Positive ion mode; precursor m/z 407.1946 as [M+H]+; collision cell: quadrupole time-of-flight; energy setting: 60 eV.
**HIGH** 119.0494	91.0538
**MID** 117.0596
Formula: C22H25F3N2O2
Smiles: Cc1ccccc1C(=O)NC(C(=O)NC(C)c1ccc(C(F)(F)F)cc1)C(C)C
